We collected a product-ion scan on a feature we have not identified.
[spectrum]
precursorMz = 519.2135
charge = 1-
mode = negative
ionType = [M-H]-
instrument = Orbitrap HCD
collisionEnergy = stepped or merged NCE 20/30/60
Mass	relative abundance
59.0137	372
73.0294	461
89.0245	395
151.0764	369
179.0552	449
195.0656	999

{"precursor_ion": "C28H36ClO7-", "fragments": "195.0656 C10H11O4-, 151.0764 C9H11O2-, 89.0245 C3H5O3-, 73.0294 C3H5O2-, 59.0137 C2H3O2-", "diagnostic_ions": "59.0137 = acetate or sugar cross-ring ion", "formula": "C28H37ClO7", "rdbe": "10", "class": "Lipids and lipid-like molecules > Steroids and steroid derivatives > Pregnane steroids", "groups": "ester, ketone, alcohol, steroid-type tetracycle", "name": "Beclomethasone dipropionate", "smiles": "CCC(=O)OCC(=O)C1(OC(=O)CC)C(C)CC2C3CCC4=CC(=O)C=CC4(C)C3(Cl)C(O)CC21C"}
